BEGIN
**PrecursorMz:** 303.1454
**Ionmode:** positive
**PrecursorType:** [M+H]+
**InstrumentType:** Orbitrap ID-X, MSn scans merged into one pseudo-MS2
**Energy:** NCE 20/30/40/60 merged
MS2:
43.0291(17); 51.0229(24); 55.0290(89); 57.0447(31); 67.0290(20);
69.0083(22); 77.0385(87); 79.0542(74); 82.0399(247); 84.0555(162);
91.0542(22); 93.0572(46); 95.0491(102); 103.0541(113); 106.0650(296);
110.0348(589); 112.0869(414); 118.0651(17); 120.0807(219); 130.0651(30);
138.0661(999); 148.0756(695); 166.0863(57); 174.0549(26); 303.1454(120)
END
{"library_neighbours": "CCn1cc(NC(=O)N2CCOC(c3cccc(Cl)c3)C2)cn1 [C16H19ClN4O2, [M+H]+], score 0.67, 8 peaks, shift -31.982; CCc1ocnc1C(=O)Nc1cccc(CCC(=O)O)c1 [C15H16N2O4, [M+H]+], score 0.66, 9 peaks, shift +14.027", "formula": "C15H18N4O3", "fragments": "148.0756 C9H10NO+, 138.0661 C6H8N3O+, 120.0807 C8H10N+, 112.0869 C5H10N3+, 110.0348 C4H4N3O+, 106.0650 C7H8N+, 84.0555 C3H6N3+, 82.0399 C3H4N3+", "smiles": "CCn1ccc(NC(=O)Nc2cccc(CCC(=O)O)c2)n1"}
